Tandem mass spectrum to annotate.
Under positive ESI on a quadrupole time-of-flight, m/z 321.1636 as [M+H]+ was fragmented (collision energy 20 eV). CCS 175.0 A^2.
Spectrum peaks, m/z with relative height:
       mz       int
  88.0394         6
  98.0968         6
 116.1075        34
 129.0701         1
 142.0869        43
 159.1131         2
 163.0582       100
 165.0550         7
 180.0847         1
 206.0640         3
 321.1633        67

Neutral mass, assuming [M+H]+: 321.1636 - 1.0073 = 320.1563 Da.
The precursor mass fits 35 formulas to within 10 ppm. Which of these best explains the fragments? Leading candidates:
C17H24N2O2S +1.5 ppm, 97%
C10H21FN8OS +6.3 ppm, 92%
C15H23F3N2S +9.1 ppm, 56%
C12H22F2N6S -9.8 ppm, 57%
C13H20N8S +9.9 ppm, 75%
C17H24N2O2S accounts for the largest share of fragment intensity and is selected (+1.5 ppm, RDBE 7).
So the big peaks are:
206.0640 C11H12NOS+, loss of C6H13NO
163.0582 C10H11S+, loss of C7H14N2O2
142.0869 C7H12NO2+, loss of C10H13NS
116.1075 C6H14NO+, loss of C11H11NOS
98.0968 C6H12N+, loss of C11H13NO2S
Interpreted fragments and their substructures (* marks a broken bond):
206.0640 *C(=O)NCC1SCCc2ccccc21
163.0582 *CC1SCCc2ccccc21
142.0869 *C(=O)N1CCCC(CO)C1
116.1075 *N1CCCC(CO)C1
We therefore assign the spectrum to c12ccccc1C(CNC(=O)N1CCCC(CO)C1)SCC2, a compound of formula C17H24N2O2S.
